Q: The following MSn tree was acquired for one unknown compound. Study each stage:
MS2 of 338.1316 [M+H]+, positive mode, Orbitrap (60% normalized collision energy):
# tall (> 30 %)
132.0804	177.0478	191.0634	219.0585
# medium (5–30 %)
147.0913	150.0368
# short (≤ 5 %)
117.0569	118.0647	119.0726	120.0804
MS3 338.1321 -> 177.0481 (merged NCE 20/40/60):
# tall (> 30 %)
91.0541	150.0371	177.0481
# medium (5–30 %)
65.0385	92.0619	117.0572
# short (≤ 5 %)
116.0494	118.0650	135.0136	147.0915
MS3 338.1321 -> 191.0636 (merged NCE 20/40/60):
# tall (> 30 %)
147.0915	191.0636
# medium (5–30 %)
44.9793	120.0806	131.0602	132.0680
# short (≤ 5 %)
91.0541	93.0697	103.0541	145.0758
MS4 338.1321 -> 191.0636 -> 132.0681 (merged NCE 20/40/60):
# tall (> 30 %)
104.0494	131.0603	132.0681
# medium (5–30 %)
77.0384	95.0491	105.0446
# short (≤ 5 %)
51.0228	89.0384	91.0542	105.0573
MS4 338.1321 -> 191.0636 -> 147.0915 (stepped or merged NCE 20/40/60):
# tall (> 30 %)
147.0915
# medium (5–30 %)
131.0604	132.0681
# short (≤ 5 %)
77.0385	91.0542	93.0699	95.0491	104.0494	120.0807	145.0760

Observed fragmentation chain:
C19H20N3OS+ -(C10H11NO)-> C9H9N2S+
C19H20N3OS+ -(C9H9NO)-> C10H11N2S+ -(C2H3S)-> C8H8N2+
C19H20N3OS+ -(C9H9NO)-> C10H11N2S+ -(CS)-> C9H11N2+
1. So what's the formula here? C19H19N3OS
2. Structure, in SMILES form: c1(C)cc2[nH]c(SCC(=O)N3CCc4ccccc43)nc2cc1C
